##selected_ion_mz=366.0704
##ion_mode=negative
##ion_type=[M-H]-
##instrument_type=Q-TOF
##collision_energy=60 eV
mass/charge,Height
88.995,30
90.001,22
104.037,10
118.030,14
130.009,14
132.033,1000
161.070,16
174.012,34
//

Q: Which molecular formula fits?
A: C14H17N5O3S2
Q: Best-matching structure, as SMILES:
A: CCOc1ccccc1Nc1nnc(SCC(=O)NC(=O)NC)s1
